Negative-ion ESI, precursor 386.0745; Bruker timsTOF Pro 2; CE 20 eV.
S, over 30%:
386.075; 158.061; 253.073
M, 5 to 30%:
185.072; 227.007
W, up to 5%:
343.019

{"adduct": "[M-H]-", "neutral_mass": "387.0824", "candidate_formulas": "C17H17N5O2S2 (-1.5 ppm), C12H23ClF4NO2PS (+1.5 ppm), C13H17ClF3N3O5 (+2.3 ppm), C8H18Cl2F3N7O3 (+4.5 ppm), C14H23Cl2NO7 (-8.7 ppm); 165 CHNOPSFCl formulas within 10 ppm", "formula": "C17H17N5O2S2", "fragments": "185.072 C11H9N2O-", "name": "1-(3-methylphenyl)-4-oxo-N-[5-(propylsulfanyl)-1,3,4-thiadiazol-2-yl]-1,4-dihydropyridazine-3-carboxamide", "smiles": "CCCSc1nnc(NC(=O)c2nn(-c3cccc(C)c3)ccc2=O)s1"}
